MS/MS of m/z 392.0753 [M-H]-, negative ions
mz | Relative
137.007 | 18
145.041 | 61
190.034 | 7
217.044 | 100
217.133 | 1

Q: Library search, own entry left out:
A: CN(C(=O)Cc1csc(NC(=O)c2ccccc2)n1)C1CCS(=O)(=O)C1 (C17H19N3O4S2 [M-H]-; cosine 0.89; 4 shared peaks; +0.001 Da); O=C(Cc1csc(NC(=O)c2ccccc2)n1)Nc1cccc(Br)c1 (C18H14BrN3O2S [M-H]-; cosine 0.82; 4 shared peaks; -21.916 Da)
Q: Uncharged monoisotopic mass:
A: 393.0817
Q: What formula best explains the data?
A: C17H19N3O4S2
Q: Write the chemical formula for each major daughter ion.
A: 217.044 C11H9N2OS-, 190.034 C10H8NOS-
Q: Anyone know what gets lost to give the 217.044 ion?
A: C6H9NO3S
Q: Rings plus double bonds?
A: 10
Q: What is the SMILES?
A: c1ccccc1C(=O)Nc1nc(CC(=O)NC2(C)CCS(=O)(=O)C2)cs1
Q: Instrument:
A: Bruker timsTOF Pro 2
Q: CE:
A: 40 eV
Q: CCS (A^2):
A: 192.7
